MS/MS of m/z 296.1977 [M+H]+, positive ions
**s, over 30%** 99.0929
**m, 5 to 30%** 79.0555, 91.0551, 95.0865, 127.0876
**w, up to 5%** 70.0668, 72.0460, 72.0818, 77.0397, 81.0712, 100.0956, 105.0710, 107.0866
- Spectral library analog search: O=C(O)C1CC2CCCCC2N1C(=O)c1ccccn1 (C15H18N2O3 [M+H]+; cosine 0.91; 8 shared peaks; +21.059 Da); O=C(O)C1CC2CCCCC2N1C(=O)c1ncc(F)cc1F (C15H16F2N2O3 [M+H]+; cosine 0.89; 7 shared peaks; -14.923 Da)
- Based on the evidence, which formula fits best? C15H25N3O3
- Interpreted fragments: 127.0876 C6H11N2O+; 99.0929 C5H11N2+; 95.0865 C7H11+; 91.0551 C7H7+; 79.0555 C6H7+
- Resolved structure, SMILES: CN1CCN(CC(=O)NCC23CCCC2OCC3)CC1=O
- Instrument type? Bruker timsTOF Pro 2
- Energy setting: 60 eV
- Collision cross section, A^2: 164.5
